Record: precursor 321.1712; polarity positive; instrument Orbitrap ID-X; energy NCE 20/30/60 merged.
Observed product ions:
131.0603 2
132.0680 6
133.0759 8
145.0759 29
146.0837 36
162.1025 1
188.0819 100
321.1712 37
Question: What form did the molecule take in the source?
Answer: [M+H]+
Question: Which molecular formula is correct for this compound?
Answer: C19H20N4O
Question: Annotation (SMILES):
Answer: Cc1nc2ccccn2c1CNC(=O)NCC1Cc2ccccc21
